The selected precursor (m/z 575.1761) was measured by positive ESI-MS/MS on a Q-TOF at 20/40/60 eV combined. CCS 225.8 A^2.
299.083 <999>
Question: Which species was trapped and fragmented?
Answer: [2M+Na]+
Question: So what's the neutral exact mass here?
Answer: 276.0932
Question: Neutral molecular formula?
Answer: C14H16N2O2S
Question: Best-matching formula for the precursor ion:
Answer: C28H32N4NaO4S2+
